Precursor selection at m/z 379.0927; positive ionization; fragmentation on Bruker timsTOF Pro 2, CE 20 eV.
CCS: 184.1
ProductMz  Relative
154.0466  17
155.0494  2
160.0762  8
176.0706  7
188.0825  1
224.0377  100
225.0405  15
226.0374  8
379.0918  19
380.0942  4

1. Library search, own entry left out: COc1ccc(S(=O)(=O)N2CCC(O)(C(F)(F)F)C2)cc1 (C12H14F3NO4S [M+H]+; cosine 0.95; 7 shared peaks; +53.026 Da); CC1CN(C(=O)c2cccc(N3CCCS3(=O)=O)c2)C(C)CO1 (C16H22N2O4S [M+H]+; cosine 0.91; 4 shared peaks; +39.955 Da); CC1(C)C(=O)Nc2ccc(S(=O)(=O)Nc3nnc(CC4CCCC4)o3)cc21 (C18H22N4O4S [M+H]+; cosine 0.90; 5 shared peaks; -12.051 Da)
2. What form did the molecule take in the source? [M+H]+
3. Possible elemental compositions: C18H16F2N2O3S (+1.2 ppm), C13H17ClF2N6OS (+3.5 ppm), C11H19N6O5PS (-5.6 ppm), C9H20ClFN6O5S (-9.0 ppm); 164 CHNOPSFCl formulas within 10 ppm
4. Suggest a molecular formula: C18H16F2N2O3S
5. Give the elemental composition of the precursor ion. C18H17F2N2O3S+
6. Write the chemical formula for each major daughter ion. 224.0377 C10H10NO3S+; 160.0762 C10H10NO+; 154.0466 C8H6F2N+
7. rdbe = 11
8. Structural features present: lactam; sulfonamide; benzene ring; aryl fluoride
9. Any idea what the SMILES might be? CC1(C)C(=O)Nc2ccc(S(=O)(=O)N3Cc4cc(F)c(F)cc4C3)cc21
